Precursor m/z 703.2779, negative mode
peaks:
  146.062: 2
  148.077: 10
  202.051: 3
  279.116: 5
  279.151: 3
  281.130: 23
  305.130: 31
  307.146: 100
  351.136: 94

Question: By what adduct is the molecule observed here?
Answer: [2M-H]-
Question: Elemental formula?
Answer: C20H20N2O4
Question: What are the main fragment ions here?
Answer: 351.136 C20H19N2O4-; 307.146 C19H19N2O2-; 305.130 C19H17N2O2-; 281.130 C17H17N2O2-; 279.116 C17H15N2O2-; 148.077 C9H10NO-
Question: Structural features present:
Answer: carboxylic acid; amide; benzene ring
Question: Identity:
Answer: rac-(1R,2R)-2-{4-[3-(dimethylcarbamoyl)benzamido]phenyl}cyclopropane-1-carboxylic acid
Question: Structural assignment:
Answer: OC(=O)C1CC1c1ccc(NC(=O)c2cccc(C(=O)N(C)C)c2)cc1
Question: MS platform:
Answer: Bruker timsTOF Pro 2
Question: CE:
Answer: 60 eV
Question: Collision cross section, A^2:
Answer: 260.2
